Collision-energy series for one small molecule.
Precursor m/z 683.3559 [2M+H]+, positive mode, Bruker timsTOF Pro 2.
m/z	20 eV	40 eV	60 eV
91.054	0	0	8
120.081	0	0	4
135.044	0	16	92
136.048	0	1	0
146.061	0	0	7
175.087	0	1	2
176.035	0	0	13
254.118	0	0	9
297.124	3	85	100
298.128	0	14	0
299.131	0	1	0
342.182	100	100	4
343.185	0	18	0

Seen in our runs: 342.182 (C19H24N3O3+) tops the low-energy scan, 297.124 (C17H17N2O3+) tops the high-energy scan.
Peak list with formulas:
342.182 C19H24N3O3+; 297.124 C17H17N2O3+; 176.035 C9H6NO3+; 135.044 C8H7O2+
Anyone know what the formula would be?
C19H23N3O3
Canonical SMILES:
CN(C)Cc1ccc(CNC(=O)NCc2ccc3c(c2)OCO3)cc1
